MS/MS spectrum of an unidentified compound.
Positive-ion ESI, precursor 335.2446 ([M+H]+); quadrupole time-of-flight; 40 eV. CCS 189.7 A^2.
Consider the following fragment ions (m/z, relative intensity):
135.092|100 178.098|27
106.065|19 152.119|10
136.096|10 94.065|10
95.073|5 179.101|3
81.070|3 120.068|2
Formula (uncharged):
C18H30N4O2
Inferred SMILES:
C(=O)(NCc1cccc(N(C)C)n1)NC1CC(OC(C)C)C1(C)C
